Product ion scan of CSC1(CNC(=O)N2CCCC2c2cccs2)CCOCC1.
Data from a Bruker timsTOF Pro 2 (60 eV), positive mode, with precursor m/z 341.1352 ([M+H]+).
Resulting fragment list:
67.054 = 7%; 70.065 = 59%;
77.038 = 14%; 79.054 = 8%;
91.055 = 18%; 93.069 = 11%;
97.011 = 100%; 97.065 = 14%;
99.006 = 4%; 103.054 = 38%;
104.061 = 21%; 109.011 = 9%;
115.058 = 6%; 122.019 = 9%;
135.027 = 19%; 137.043 = 49%
